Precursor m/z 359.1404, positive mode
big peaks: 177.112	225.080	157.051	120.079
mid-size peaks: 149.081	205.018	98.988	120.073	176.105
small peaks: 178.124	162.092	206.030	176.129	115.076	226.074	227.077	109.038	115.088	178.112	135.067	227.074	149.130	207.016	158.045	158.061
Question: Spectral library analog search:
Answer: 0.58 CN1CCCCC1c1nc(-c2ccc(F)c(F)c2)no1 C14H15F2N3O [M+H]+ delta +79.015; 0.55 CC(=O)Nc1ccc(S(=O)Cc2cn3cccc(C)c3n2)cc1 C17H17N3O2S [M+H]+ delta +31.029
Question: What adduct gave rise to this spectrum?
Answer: [M+Na]+
Question: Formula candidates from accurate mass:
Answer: C11H23F3N2O6 (+1.1 ppm), C17H24N2O3S (+1.2 ppm), C14H25FN2O4S (-2.2 ppm), C12H25ClN6OS (+3.8 ppm), C14H26Cl2N4O (+8.4 ppm); 49 CHNOPSFCl formulas within 10 ppm
Question: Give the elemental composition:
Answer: C17H24N2O3S
Question: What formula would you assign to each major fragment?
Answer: 225.080 C9H16NNaO2S+, 177.112 C9H16NNaO+, 157.051 C8H8NNaO+
Question: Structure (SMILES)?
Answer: O=C(C(C)S(=O)Cc1cccc(C(N)=O)c1)N1CCCCCC1
Question: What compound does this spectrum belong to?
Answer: 3-{[1-(azepan-1-yl)-1-oxopropane-2-sulfinyl]methyl}benzamide
Question: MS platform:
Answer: Bruker timsTOF Pro 2
Question: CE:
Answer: 40 eV
Question: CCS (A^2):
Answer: 179.5
